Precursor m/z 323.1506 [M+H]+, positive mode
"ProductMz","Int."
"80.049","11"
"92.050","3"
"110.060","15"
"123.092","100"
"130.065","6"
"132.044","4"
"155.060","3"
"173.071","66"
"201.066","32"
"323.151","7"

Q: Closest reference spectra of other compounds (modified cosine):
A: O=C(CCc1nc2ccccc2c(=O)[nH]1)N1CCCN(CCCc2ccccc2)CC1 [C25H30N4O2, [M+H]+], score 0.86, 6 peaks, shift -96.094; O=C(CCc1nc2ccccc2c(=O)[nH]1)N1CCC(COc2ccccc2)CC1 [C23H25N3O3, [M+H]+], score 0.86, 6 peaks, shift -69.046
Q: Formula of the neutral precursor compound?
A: C18H18N4O2
Q: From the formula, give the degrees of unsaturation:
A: 12
Q: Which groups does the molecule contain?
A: amide; benzene ring; pyridine; pyrimidine
Q: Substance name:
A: N-methyl-3-(4-oxo-3,4-dihydroquinazolin-2-yl)-N-[(pyridin-2-yl)methyl]propanamide
Q: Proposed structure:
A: n1c(CCC(=O)N(C)Cc2ccccn2)[nH]c(=O)c2ccccc12
Q: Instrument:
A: Orbitrap ID-X
Q: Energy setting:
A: NCE 15/20/60 merged
